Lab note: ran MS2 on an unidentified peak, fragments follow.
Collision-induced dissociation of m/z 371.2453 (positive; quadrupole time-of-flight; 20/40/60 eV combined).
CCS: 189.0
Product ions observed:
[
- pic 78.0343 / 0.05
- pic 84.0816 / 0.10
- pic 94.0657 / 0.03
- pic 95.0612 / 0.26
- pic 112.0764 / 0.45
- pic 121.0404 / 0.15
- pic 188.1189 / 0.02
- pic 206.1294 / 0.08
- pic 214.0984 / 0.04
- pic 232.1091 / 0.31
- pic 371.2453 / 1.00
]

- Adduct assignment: [M+H]+
- What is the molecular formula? C21H30N4O2
- Write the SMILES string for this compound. O=C(NCCC1CC2CCC1C2)N1CCC(C(=O)Nc2ccccn2)CC1
